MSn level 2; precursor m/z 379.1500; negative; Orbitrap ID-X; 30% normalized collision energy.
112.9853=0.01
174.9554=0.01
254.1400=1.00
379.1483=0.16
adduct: [M-H]-
neutral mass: 380.1572
formula: C17H19F3N6O
smiles: CCC1CN(C(=O)NCC(F)(F)F)CC1c1cnc2cnc3[nH]ccc3n12
name: Upadacitinib
